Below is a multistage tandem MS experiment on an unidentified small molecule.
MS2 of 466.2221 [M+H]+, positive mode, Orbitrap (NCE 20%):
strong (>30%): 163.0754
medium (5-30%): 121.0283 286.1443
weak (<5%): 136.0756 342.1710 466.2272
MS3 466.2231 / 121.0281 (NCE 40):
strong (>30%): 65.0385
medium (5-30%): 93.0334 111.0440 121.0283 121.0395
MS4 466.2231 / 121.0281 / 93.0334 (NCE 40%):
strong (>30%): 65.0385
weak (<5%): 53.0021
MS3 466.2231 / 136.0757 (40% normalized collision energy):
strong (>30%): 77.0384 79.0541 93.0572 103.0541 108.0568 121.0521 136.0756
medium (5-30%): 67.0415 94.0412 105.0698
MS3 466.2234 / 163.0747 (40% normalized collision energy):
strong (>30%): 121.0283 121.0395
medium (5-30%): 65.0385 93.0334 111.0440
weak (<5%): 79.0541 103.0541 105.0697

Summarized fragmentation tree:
C27H32NO6+, minus C20H27NO4 gives C7H5O2+, minus CO gives C6H5O+
C27H32NO6+, minus C19H22O5 gives C8H10NO+
C27H32NO6+, minus C17H21NO4 gives C10H11O2+
State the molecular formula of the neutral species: C27H31NO6
Top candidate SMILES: COc1ccc(OCC(O)CN(C(=O)c2ccc(OC(C)C)cc2)c2ccc(OC)cc2)cc1
